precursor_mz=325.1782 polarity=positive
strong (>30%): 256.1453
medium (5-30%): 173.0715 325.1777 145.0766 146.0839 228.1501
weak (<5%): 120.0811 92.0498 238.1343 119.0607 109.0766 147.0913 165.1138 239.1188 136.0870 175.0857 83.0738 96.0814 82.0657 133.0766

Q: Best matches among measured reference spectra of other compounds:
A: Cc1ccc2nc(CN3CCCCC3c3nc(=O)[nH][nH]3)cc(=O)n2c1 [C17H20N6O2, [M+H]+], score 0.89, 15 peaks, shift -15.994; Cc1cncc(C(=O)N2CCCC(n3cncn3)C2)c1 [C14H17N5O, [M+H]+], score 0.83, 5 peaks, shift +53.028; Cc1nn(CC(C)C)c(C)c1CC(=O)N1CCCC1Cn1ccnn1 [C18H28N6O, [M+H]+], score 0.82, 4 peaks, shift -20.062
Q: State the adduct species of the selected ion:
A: [M+H]+
Q: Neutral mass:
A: 324.1699
Q: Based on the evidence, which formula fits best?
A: C17H20N6O
Q: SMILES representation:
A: Cc1ccc2nc(CN3CCCCC3c3nnc[nH]3)cc(=O)n2c1
Q: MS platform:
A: Bruker timsTOF Pro 2
Q: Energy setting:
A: 20/40/60 eV combined
Q: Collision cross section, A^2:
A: 177.5
